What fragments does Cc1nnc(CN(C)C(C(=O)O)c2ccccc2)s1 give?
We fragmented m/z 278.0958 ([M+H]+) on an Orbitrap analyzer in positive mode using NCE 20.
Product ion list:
strong (>30%): 178.0865 [C10H12NO2+]
medium (5-30%): 44.0495 [C2H6N+] 135.0442 [C8H7O2+]
weak (<5%): 232.0909 [C12H14N3S+]
